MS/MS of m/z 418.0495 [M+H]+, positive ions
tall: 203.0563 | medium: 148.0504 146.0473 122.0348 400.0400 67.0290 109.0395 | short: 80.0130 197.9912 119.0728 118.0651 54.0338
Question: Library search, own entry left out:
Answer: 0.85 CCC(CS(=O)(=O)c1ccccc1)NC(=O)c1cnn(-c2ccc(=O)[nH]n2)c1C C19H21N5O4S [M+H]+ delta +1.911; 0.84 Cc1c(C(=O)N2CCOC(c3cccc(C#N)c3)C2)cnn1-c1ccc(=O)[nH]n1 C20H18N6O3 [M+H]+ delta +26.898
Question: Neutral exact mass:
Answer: 417.0437
Question: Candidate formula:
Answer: C17H16BrN5O3
Question: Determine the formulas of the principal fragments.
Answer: 400.0400 C17H15BrN5O2+, 203.0563 C9H7N4O2+, 148.0504 C7H6N3O+, 122.0348 C5H4N3O+, 67.0290 C3H3N2+
Question: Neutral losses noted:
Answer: H2O (water) to 400.0400
Question: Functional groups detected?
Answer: amide, alcohol, benzene ring, pyrazole, aryl bromide
Question: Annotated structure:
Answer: Cc1c(C(=O)NCC(O)c2cccc(Br)c2)cnn1-c1ccc(=O)[nH]n1
Question: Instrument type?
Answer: Orbitrap ID-X, MSn scans merged into one pseudo-MS2
Question: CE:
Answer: stepped or merged NCE 15/20/40/60
